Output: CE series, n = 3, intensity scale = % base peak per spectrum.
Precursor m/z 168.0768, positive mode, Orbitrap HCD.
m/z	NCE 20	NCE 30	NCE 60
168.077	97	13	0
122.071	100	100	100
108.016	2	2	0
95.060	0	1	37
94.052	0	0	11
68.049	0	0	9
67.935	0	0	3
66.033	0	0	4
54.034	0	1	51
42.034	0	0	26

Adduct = [M+H]+
Fragments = 122.071 C6H8N3+; 95.060 C5H7N2+; 94.052 C5H6N2+; 42.034 C2H4N+
Formula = C7H9N3O2
Smiles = Cc1cc(NCC(=O)O)ncn1
